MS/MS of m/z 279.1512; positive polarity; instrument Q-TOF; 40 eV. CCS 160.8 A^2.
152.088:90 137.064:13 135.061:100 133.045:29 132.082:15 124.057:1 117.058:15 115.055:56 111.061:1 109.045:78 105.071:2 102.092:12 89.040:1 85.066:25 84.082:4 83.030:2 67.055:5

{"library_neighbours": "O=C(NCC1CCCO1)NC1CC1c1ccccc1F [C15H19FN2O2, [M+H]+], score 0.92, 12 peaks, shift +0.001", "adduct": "[M+H]+", "neutral_mass": "278.1431", "candidate_formulas": "C8H19FN8S (+0.7 ppm), C16H23O2P (+1.3 ppm), C15H19FN2O2 (+3.1 ppm); 15 CHNOPSFCl formulas within 10 ppm", "formula": "C15H19FN2O2", "groups": "urea, benzene ring, aryl fluoride", "smiles": "O=C(NC1CCCOC1)NC1CC1c1ccccc1F"}
